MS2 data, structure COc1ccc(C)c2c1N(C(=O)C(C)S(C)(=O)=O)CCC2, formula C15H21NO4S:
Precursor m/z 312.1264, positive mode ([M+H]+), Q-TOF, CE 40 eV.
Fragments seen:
[145.0654, 4]
[150.0921, 37]
[161.0883, 4]
[162.0919, 100]
[176.1076, 11]
[177.1155, 58]
[178.1229, 40]
[187.1002, 3]
[201.1149, 3]
[202.1233, 17]
[204.1025, 48]
[218.1179, 6]
Ion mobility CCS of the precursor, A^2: 163.5
